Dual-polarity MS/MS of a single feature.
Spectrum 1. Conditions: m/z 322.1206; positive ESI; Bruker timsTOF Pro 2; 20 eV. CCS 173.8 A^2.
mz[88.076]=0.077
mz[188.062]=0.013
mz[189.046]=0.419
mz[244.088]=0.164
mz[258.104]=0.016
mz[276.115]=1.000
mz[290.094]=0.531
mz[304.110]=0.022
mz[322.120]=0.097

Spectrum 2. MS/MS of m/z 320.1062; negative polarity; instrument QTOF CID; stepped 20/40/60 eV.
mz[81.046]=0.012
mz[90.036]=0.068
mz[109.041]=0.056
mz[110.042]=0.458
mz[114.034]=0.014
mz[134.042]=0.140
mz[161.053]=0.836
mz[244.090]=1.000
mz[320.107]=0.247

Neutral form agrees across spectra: 321.1133 from 322.1206 as [M+H]+, 321.1135 from 320.1062 as [M-H]-.
1. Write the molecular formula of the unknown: C15H16FN3O4
2. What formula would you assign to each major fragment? from the [M-H]- precursor, 244.090 C13H11FN3O-, 161.053 C9H6FN2-
3. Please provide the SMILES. COCC(C)(NC(=O)c1ccn(-c2cccc(F)c2)n1)C(=O)O
